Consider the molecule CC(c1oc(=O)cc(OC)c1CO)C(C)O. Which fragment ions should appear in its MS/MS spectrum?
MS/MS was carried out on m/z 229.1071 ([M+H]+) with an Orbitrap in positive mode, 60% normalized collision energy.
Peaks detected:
43.0178 19 C2H3O+
45.0334 25 C2H5O+
53.0384 17 C4H5+
55.0177 26 C3H3O+
55.0541 17 C4H7+
57.0333 17 C3H5O+
65.0384 24
68.9969 25
69.0696 39
77.0384 20
78.0462 19
79.0540 100
91.0540 62
95.0489 66 C6H7O+
103.0540 17
105.0696 35
106.0411 25 C7H6O+
107.0489 19 C7H7O+
121.0646 21 C8H9O+
